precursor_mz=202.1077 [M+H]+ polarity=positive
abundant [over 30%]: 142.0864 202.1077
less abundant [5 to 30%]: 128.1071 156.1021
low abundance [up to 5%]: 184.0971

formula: C9H15NO4
neutral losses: H2O (water) to 184.0971, CH2O2 (formic acid (or H2O + CO)) to 156.1021, C2H4O2 (acetic acid) to 142.0864
smiles: COC1CCCCN(CC(=O)O)C1=O
name: 2-(3-methoxy-2-oxoazepan-1-yl)acetic acid
instrument: Orbitrap ID-X
collision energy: NCE 15%
